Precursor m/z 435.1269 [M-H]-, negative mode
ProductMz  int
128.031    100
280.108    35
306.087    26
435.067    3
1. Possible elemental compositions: C16H28Cl2F2N2O5 (-0.4 ppm), C23H18F2N4O3 (-1.2 ppm), C17H32Cl2FO5P (-1.5 ppm); 133 CHNOPSFCl formulas within 5 ppm
2. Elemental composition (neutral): C23H18F2N4O3
3. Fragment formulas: 306.087 C17H12N3O3-; 280.108 C16H14N3O2-
4. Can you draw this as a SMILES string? COc1ccc(-n2c(C)nc3ccc(NC(=O)Nc4cc(F)ccc4F)cc3c2=O)cc1
5. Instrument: Orbitrap ID-X
6. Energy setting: 15% (normalized)
